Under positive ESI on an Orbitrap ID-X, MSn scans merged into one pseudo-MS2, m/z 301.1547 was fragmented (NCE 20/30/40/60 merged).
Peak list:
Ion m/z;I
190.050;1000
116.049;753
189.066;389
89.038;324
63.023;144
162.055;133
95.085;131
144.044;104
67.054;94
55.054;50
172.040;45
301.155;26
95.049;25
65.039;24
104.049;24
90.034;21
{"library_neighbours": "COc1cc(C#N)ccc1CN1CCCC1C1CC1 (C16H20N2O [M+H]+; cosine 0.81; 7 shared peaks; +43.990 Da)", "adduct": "[M+H]+", "candidate_formulas": "C17H20N2O3 (+0.1 ppm), C12H21ClN6O (+3.0 ppm), C11H26Cl2N4O (-3.1 ppm); 15 CHNOPSFCl formulas within 5 ppm", "formula": "C17H20N2O3", "name": "2-phenyl-N-[(1r,4r)-4-(hydroxymethyl)cyclohexyl]-1,3-oxazole-4-carboxamide", "smiles": "O=C(NC1CCC(CO)CC1)c1coc(-c2ccccc2)n1"}
